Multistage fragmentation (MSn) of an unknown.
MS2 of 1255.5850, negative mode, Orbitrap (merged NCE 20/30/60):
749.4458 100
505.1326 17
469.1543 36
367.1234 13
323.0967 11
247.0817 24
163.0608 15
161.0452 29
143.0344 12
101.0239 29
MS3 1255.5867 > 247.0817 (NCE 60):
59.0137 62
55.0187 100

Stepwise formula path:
C59H96ClO26- -(C49H81ClO19)-> C10H15O7-
Ionized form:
[M+Cl]-
Predicted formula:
C59H96O26
Biosynthetic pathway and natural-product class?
Terpenoids; Triterpenoids; Lupane triterpenoids
2D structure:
C1(O)C(OC2C(CO)OC(OCC3OC(OC(=O)C45CCC(C(=C)C)C4C4CCC6C7(C)CCC(OC8OCC(O)C(O)C8OC8OC(C)C(O)C(O)C8O)C(C)(CO)C7CCC6(C)C4(C)CC5)C(O)C(O)C3O)C(O)C2O)OC(C)C(O)C1O
Title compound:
Anemoside B4
